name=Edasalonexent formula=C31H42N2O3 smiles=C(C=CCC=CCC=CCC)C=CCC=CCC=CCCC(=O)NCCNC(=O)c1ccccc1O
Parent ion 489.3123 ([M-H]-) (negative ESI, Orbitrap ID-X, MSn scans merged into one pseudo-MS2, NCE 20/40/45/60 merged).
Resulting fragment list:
major (30-100%): m/z 93.034 [C6H5O-], 179.082 [C9H11N2O2-], 489.310 [C31H41N2O3-]
moderate (5-30%): m/z 136.040 [C7H6NO2-], 161.072 [C9H9N2O-], 162.056 [C9H8NO2-]
minor (0-5%): m/z 65.040 [C5H5-], 118.030 [C7H4NO-]
